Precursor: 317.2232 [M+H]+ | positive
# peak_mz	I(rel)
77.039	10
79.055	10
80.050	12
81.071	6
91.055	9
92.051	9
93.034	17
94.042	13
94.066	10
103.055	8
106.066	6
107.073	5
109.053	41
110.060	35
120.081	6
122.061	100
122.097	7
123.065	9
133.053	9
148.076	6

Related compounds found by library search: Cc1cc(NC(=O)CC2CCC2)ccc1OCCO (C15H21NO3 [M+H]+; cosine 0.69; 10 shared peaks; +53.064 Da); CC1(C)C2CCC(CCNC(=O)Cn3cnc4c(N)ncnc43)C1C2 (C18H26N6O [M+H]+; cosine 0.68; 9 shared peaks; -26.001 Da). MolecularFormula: C19H28N2O2. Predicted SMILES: Oc1cccc(N(CCCC2(C#N)CCOCC2)CC(C)C)c1. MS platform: Bruker timsTOF Pro 2. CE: 60 eV. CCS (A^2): 179.7.
